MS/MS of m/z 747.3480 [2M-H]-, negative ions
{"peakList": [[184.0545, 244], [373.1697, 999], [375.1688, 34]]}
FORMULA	C19H26N4O2S
FRAGMENTS	184.0545 C7H10N3OS-
RDBE	9
SMILES	CC(C)Cc1ccccc1CNC(=O)Nc1nnc(C2CCOCC2)s1
INSTRUMENT	Bruker timsTOF Pro 2
COLLISION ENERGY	40 eV
CCS	280.9
